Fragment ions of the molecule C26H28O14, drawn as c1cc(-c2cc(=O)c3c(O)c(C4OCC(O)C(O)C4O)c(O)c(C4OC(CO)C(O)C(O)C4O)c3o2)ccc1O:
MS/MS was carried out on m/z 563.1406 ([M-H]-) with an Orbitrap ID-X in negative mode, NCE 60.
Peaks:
Product m/z	Abundance	Annotation
117.034	0.10
191.034	0.08
282.053	0.09	C16H10O5-
283.061	0.11	C16H11O5-
295.060	0.11	C17H11O5-
296.068	0.29	C17H12O5-
297.076	0.81	C17H13O5-
307.061	0.09	C18H11O5-
309.077	0.07	C18H13O5-
311.055	0.16	C17H11O6-
323.055	0.19	C18H11O6-
324.063	0.12	C18H12O6-
325.071	0.54	C18H13O6-
335.055	0.07	C19H11O6-
337.071	0.17	C19H13O6-
353.066	1.00	C19H13O7-
355.081	0.06	C19H15O7-
365.066	0.25	C20H13O7-
383.077	0.52	C20H15O8-
395.077	0.06	C21H15O8-
